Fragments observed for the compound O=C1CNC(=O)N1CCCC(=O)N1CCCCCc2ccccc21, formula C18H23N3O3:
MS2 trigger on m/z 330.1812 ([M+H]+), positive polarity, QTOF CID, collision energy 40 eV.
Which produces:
mass=141.067, height=100 "C6H9N2O2+"; mass=162.128, height=42 "C11H16N+"; mass=126.056, height=42 "C6H8NO2+"; mass=106.066, height=40 "C7H8N+"; mass=113.035, height=22 "C4H5N2O2+"; mass=230.155, height=17 "C15H20NO+"; mass=169.062, height=13 "C7H9N2O3+"; mass=112.040, height=8 "C5H6NO2+"
